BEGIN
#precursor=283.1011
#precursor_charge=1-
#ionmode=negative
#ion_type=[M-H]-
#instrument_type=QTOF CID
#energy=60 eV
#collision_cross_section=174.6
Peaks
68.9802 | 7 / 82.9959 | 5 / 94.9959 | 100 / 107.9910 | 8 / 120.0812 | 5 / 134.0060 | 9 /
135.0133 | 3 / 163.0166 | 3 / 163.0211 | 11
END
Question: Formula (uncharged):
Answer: C15H16N4S
Question: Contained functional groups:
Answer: aniline nitrogen, benzene ring, thiophene
Question: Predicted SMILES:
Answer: Cc1ccc(C)c(NCc2nc(-c3cccs3)n[nH]2)c1
